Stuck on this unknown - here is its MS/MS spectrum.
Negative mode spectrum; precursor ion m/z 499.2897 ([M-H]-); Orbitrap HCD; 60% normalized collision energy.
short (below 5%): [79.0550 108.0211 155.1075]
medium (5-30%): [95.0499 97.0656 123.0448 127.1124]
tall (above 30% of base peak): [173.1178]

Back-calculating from [M-H]-, 499.2897 + 1.0073 yields a neutral mass of 500.2970 Da.
Mass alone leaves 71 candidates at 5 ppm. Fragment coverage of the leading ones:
C23H36N10O3 -0.4 ppm, 100%
C30H44O4S +1.9 ppm, 100%
C26H44O9 -3.1 ppm, 100%
Fragment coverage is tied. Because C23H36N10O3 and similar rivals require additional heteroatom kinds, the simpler C26H44O9 is chosen (-3.1 ppm; RDBE 5).
Here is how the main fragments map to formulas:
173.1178 C9H17O3-, loss of C17H26O6
127.1124 C8H15O-, loss of C18H28O8
123.0448 C7H7O2-, loss of C19H36O7
97.0656 C6H9O-, loss of C20H34O8
95.0499 C6H7O-, loss of C20H36O8
Structural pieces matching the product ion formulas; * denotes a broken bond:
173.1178 *OCCCCCCCCC(=O)O
Pathway/superclass/class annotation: Polyketides > Linear polyketides > Open-chain polyketides
Genus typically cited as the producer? Pseudomonas
Result: Mupirocin | C26H44O9 | CC(=CC(=O)OCCCCCCCCC(=O)O)CC1OCC(CC2OC2C(C)C(C)O)C(O)C1O
